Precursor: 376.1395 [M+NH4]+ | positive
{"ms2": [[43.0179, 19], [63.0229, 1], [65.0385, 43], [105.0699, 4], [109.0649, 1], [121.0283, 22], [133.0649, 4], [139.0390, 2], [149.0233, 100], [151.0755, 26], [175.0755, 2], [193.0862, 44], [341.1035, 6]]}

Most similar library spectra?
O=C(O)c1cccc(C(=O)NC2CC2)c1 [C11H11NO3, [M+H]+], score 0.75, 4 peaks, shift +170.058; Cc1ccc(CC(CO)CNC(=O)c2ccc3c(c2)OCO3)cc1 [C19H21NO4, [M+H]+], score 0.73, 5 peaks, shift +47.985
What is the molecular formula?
C19H18O7
State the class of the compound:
Organooxygen compounds / Carbonyl compounds
Deduced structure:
CC(=O)c1cc(C(O)C(C)O)ccc1OC(=O)c1ccc2c(c1)OCO2
Compound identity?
[2-acetyl-4-(1,2-dihydroxypropyl)phenyl] 1,3-benzodioxole-5-carboxylate
Instrument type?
Orbitrap ID-X, MSn scans merged into one pseudo-MS2
Which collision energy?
NCE 15/20/40/60 merged
